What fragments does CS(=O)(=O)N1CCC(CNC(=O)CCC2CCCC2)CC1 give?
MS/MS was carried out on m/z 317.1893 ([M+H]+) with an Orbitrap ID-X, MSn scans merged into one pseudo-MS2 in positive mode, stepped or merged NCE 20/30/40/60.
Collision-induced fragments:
| peak_mz | Height | label |
| --- | --- | --- |
| 55.042 | 10 | C3H5N+ |
| 55.054 | 9 | C4H7+ |
| 69.070 | 10 | C5H9+ |
| 79.054 | 25 | C6H7+ |
| 82.065 | 6 | C5H8N+ |
| 96.081 | 6 | C6H10N+ |
| 97.088 | 16 | C6H11N+ |
| 98.096 | 29 | C6H12N+ |
| 107.085 | 16 | C8H11+ |
| 176.074 | 100 | C7H14NO2S+ |
| 193.101 | 43 | C7H17N2O2S+ |
| 317.190 | 27 | C15H29N2O3S+ |
